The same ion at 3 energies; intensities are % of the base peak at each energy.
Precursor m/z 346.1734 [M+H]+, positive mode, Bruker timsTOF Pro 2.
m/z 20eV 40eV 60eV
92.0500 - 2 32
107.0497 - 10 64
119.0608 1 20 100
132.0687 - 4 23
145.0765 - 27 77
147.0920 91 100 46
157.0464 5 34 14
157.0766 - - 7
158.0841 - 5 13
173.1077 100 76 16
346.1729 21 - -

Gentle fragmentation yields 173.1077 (C11H13N2+) as the main ion, while stronger fragmentation makes 119.0608 (C7H7N2+) the main ion.
Fragments: 173.1077 C11H13N2+, 158.0841 C10H10N2+, 157.0464 C8H7F2O+, 147.0920 C9H11N2+, 145.0765 C9H9N2+, 132.0687 C8H8N2+, 119.0608 C7H7N2+, 107.0497 C7H7O+
Formula: C19H21F2N3O
Smiles: CCn1c(C(C)NCc2ccc(OC(F)F)cc2)nc2ccccc21
Name: {[4-(difluoromethoxy)phenyl]methyl}[1-(1-ethyl-1H-1,3-benzodiazol-2-yl)ethyl]amine
